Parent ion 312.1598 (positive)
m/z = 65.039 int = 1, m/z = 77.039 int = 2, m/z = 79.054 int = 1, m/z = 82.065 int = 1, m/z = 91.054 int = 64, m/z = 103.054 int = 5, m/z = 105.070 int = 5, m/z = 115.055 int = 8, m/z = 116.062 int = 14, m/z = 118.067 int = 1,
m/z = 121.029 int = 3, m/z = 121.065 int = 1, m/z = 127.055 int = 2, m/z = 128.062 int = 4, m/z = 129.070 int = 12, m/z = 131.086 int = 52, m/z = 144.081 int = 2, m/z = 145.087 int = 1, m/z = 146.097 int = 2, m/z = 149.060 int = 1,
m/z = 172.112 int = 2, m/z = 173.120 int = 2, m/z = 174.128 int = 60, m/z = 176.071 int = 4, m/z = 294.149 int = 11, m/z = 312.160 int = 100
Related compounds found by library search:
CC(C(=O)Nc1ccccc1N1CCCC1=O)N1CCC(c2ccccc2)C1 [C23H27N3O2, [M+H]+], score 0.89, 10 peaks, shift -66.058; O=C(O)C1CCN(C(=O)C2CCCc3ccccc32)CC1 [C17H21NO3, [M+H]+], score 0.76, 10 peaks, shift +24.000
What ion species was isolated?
[M+H]+
Predicted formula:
C19H21NO3
Annotated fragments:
174.128 C12H16N+, 131.086 C10H11+, 129.070 C10H9+, 116.062 C9H8+, 91.054 C7H7+
Resolved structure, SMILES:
c1(C2CCN(CCOc3ccccc3C(=O)O)C2)ccccc1
Title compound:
2-[2-(3-phenylpyrrolidin-1-yl)ethoxy]benzoic acid
Which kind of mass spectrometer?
Bruker timsTOF Pro 2
CE:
stepped 20/40/60 eV
Collision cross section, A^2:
173.6
